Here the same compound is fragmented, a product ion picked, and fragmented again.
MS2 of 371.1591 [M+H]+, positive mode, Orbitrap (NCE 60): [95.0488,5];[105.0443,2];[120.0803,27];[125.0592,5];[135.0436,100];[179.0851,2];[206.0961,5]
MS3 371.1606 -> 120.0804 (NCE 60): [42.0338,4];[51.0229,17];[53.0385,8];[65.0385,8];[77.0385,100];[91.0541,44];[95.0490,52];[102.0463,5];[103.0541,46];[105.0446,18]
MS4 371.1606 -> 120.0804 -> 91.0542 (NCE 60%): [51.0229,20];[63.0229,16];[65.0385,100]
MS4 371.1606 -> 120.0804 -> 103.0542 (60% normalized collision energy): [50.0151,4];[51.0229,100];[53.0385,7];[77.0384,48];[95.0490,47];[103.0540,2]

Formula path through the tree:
C20H23N2O5+ -(C12H13NO5)-> C8H10N+ -(CH3N)-> C7H7+
C20H23N2O5+ -(C12H13NO5)-> C8H10N+ -(H3N)-> C8H7+
What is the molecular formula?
C20H22N2O5
In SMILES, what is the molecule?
COC(=O)C(Cc1ccccc1)NC(=O)CNC(=O)c1ccc(OC)cc1
